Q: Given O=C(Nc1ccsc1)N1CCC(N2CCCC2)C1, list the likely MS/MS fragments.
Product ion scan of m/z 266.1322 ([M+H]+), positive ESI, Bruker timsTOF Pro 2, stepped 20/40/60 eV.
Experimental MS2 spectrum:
70.0659 (8) C4H8N+, 113.1079 (10) C6H13N2+, 124.1127 (14) C8H14N+, 126.0013 (17) C5H4NOS+, 139.0870 (81) C7H11N2O+, 141.1390 (15) C8H17N2+, 167.1184 (100) C9H15N2O+, 266.1326 (61) C13H20N3OS+
